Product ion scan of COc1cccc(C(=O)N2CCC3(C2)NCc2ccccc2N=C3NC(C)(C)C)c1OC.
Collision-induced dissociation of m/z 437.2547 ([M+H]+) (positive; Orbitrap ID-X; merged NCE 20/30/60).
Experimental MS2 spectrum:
m/z | int [%] | Ion
106.065 | 100 | C7H8N+
133.076 | 9 | C8H9N2+
165.055 | 49 | C9H9O3+
173.107 | 5 | C11H13N2+
249.124 | 9 | C13H17N2O3+
337.155 | 17 | C20H21N2O3+
354.181 | 26 | 
437.255 | 17 | C25H33N4O3+
